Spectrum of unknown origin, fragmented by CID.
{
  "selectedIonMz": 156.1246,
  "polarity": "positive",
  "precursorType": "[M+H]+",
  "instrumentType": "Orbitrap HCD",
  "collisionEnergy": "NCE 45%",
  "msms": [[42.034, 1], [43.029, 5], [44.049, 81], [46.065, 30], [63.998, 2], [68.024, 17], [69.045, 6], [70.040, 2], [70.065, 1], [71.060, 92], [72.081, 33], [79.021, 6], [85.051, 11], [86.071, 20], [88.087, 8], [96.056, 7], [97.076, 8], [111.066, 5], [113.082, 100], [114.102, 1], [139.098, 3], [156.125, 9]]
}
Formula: C6H13N5
Class: Triazines / Aminotriazines
Smiles: CC1N=C(N)NC(N(C)C)=N1
